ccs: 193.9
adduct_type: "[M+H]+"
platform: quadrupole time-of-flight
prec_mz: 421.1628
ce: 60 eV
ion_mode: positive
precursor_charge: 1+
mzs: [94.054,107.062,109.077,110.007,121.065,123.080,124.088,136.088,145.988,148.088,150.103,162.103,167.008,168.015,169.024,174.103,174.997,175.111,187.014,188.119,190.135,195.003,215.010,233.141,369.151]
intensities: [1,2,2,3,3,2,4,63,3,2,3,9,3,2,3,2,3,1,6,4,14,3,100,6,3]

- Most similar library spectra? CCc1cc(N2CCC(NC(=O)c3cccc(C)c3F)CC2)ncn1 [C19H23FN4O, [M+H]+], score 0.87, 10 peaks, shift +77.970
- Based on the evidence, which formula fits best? C19H22F2N6OS
- Major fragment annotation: 233.141 C12H17N4O+, 215.010 C8H5F2N2OS+, 187.014 C7H5F2N2S+
- Annotation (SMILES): n1cnc(CC)cc1N1CCC(NC(=O)c2cc3c(C(F)F)nn(C)c3s2)CC1
